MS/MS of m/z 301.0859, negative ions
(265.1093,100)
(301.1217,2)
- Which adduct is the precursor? [M+Cl]-
- Candidate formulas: C15H22S2 (+0.8 ppm), C15H14N4O (-1.0 ppm), C7H18N6O3S (+1.5 ppm), C10H14F4N4 (+3.9 ppm); 11 CHNOPSFCl formulas within 5 ppm
- Which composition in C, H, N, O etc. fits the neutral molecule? C15H14N4O
- Fragment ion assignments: 265.1093 C15H13N4O-
- Mass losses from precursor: ClH (hydrogen chloride) to 265.1093
- Proposed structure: CC(NC(=O)c1cccnc1)c1nc2ccccc2[nH]1
- Give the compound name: N-[1-(1H-benzimidazol-2-yl)ethyl]pyridine-3-carboxamide
- Which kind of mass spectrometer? Orbitrap ID-X
- Energy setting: NCE 15%
